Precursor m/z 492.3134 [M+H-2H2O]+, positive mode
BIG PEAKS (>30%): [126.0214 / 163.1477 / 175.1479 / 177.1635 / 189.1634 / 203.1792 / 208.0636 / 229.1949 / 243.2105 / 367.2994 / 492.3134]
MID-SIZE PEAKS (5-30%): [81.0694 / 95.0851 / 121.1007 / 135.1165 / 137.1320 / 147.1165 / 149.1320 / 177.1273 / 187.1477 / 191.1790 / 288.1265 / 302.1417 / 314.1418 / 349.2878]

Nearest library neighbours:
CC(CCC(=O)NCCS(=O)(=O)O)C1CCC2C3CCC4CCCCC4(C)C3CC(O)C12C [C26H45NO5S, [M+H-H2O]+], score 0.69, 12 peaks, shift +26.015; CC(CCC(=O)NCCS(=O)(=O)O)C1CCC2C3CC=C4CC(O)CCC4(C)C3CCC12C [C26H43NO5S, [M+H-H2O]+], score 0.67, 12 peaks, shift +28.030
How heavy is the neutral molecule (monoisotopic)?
527.3281
Deduce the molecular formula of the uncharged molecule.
C28H49NO6S
Identify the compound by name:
Tauro-Obeticholic acid
Structure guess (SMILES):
CCC1C(O)C2C3CCC(C(C)CCC(=O)NCCS(=O)(=O)O)C3(C)CCC2C2(C)CCC(O)CC12
Instrument:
Orbitrap ID-X
Energy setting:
NCE 30
